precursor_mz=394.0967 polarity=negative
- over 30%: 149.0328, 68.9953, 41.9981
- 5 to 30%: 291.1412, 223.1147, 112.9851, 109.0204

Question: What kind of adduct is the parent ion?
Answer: [M+Cl]-
Question: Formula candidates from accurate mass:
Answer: C15H22ClF4NO2 (-0.6 ppm), C16H20F3N3OS (-1.7 ppm), C11H15F2N9O3 (+2.0 ppm), C12H26ClN3O5S (-2.4 ppm); 42 CHNOPSFCl formulas within 5 ppm
Question: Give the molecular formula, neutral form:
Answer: C16H20F3N3OS
Question: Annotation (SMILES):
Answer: CC(C)CC(C)c1sccc1NC(=O)c1cn(C)nc1C(F)(F)F
Question: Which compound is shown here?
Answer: Penthiopyrad
Question: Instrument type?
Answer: Orbitrap ID-X
Question: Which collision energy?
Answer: NCE 60
